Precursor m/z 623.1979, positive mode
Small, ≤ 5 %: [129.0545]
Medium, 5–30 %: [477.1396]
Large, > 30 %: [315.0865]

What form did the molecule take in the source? [M+H]+
Elemental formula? C29H34O15
What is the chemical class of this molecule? Phenylpropanoids and polyketides > Flavonoids > Flavonoid glycosides
Pathway/superclass/class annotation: Shikimates and Phenylpropanoids; Flavonoids
Please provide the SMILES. COc1ccc(-c2cc(=O)c3c(O)c(OC)c(OC4OC(COC5OC(C)C(O)C(O)C5O)C(O)C(O)C4O)cc3o2)cc1
Q: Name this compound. Pectolinarin
MS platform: Orbitrap ID-X
Which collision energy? 15% (normalized)
